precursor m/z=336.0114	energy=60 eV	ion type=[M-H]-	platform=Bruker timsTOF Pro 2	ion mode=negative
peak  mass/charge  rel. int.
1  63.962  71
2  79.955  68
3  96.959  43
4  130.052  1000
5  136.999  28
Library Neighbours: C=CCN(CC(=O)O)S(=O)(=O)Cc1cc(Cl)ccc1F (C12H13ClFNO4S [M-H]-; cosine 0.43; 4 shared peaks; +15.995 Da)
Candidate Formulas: C12H13ClFNO5S (-0.1 ppm), C16H5ClFN5O (+6.0 ppm), C10H4FN7O6 (-6.0 ppm), C12H16ClNO4S2 (-6.7 ppm), C7H11Cl2F2N5O4 (+9.1 ppm); 101 CHNOPSFCl formulas within 10 ppm
Formula: C12H13ClFNO5S
Fragments: 130.052 C5H8NO3-, 96.959 HO4S-, 79.955 O3S-, 63.962 O2S-
Rdbe: 6
Smiles: O=C(O)C1CN(S(=O)(=O)Cc2ccc(F)cc2Cl)CCO1
